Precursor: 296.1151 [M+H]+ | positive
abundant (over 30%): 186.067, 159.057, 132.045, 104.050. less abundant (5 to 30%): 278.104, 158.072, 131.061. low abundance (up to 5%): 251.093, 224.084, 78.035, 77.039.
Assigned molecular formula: C15H13N5O2
Precursor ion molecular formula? C15H14N5O2+
Peak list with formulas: 278.104 C15H12N5O+, 186.067 C10H8N3O+, 158.072 C9H8N3+, 132.045 C8H6NO+, 104.050 C7H6N+, 77.039 C6H5+
What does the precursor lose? H2O (water) to 278.104
Compound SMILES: c1cncc(NC(=O)c2ccc(-n3cncn3)cc2C)c1O
Instrument: Bruker timsTOF Pro 2
Collision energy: 40 eV
CCS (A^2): 175.6
